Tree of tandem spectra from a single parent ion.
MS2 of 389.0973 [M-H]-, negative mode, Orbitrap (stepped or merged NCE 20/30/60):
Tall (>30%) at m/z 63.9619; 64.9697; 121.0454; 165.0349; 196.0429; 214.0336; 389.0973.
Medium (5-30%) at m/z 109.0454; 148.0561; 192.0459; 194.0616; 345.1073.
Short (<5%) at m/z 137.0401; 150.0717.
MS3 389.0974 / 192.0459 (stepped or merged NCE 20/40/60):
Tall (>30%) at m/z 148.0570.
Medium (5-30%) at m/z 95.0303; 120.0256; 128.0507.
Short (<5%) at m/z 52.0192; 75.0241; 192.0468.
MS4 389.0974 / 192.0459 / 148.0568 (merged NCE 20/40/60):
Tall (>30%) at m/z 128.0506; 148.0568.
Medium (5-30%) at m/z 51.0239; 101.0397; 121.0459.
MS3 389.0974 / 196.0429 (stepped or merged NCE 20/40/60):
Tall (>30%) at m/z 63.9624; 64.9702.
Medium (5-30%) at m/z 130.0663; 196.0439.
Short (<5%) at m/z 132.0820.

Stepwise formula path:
C19H18FN2O4S-, minus C10H8FNO2 gives C9H10NO2S-
Formula	C19H19FN2O4S
Smiles	O=C(O)c1cc(F)cc2c1CN(S(=O)(=O)N1CCc3ccccc3C1)CC2
Name	6-fluoro-2-(1,2,3,4-tetrahydroisoquinoline-2-sulfonyl)-1,2,3,4-tetrahydroisoquinoline-8-carboxylic acid
